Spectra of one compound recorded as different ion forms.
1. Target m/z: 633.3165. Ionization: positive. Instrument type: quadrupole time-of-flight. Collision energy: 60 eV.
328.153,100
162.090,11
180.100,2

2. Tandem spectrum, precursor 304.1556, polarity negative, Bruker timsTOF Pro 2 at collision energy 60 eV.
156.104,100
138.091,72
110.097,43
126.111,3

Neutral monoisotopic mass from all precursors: 305.1636 from 633.3165 as [2M+Na]+; 305.1629 from 304.1556 as [M-H]-.
Q: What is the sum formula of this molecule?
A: C17H23NO4
Q: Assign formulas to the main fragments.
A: from the [M-H]- precursor, 156.104 C8H14NO2-, 138.091 C8H12NO-, 110.097 C7H12N-
Q: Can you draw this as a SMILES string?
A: COc1ccc(CC(=O)N2CCCCC2CCC(=O)O)cc1
